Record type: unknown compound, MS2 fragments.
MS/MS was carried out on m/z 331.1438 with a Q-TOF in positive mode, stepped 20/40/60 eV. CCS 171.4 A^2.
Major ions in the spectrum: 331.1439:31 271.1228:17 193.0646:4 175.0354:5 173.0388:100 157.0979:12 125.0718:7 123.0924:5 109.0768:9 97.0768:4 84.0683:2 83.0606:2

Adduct [M+H]+ -> M = 331.1438 - 1.0073 = 330.1365 Da
Of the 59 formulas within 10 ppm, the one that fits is C13H22N4O4S (+1.1 ppm, RDBE 5).
The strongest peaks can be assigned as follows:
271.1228 C11H19N4O2S+, loss of C2H4O2
193.0646 C6H13N2O3S+, loss of C7H10N2O
173.0388 C6H9N2O2S+, loss of C7H14N2O2
157.0979 C7H13N2O2+, loss of C6H10N2O2S
125.0718 C6H9N2O+, loss of C7H14N2O3S
109.0768 C6H9N2+, loss of C7H14N2O4S
97.0768 C5H9N2+, loss of C8H14N2O4S
The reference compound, COCC(=O)N1CCN(S(=O)(=O)c2c(C)nn(C)c2C)CC1, has the formula C13H22N4O4S.
